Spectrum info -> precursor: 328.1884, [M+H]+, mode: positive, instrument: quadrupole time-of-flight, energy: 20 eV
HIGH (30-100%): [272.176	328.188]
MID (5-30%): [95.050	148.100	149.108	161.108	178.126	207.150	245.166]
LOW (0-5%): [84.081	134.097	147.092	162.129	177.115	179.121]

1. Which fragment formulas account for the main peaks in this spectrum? 207.150 C12H19N2O+; 161.108 C10H13N2+; 149.108 C9H13N2+; 148.100 C9H12N2+; 95.050 C6H7O+
2. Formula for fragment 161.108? C10H13N2+
3. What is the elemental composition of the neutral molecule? C16H21N7O
4. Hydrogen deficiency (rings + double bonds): 10
5. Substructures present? amide, aniline nitrogen, pyrrolidine
6. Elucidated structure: CC1(CNC(=O)C2=CCCC2)CCN(c2ccc3nnnn3n2)C1
7. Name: N-[(3-methyl-1-{[1,2,3,4]tetrazolo[1,5-b]pyridazin-6-yl}pyrrolidin-3-yl)methyl]cyclopent-1-ene-1-carboxamide
